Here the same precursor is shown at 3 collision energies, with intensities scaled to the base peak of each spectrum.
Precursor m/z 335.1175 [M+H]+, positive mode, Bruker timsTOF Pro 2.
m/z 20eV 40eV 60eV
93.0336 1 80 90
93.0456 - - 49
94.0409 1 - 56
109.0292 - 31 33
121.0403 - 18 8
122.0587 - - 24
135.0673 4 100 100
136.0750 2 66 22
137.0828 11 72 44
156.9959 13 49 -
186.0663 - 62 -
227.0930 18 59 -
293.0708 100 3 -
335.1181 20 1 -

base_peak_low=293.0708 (C12H13N4O3S+); base_peak_high=135.0673 (C6H7N4+)
FRAGMENTS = 293.0708 C12H13N4O3S+, 156.9959 C6H5O3S+, 137.0828 C6H9N4+, 135.0673 C6H7N4+, 93.0456 C5H5N2+, 93.0336 C6H5O+
FORMULA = C15H18N4O3S
SMILES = Cc1c(C#N)c(NS(=O)(=O)c2ccc(OC(C)C)cc2)nn1C
